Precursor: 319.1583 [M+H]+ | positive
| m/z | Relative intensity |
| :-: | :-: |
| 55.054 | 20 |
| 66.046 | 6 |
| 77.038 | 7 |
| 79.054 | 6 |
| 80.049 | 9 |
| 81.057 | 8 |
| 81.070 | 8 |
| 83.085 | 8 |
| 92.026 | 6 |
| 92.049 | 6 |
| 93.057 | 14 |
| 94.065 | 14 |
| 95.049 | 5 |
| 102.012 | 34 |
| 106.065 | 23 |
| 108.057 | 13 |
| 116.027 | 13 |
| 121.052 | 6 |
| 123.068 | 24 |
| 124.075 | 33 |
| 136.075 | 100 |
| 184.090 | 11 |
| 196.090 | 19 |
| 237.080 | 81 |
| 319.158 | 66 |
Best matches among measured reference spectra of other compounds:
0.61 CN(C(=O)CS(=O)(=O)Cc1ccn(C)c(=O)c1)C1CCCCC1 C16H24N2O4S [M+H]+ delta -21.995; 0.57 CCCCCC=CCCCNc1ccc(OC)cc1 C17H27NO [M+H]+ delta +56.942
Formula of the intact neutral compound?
C16H22N4OS
What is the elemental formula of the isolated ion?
C16H23N4OS+
Going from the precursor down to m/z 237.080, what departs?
C6H10
Annotated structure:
COc1cccc(NCc2n[nH]c(=S)n2C2CCCCC2)c1
Which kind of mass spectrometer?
Orbitrap ID-X, MSn scans merged into one pseudo-MS2
Collision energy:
merged NCE 15/20/30/40/60
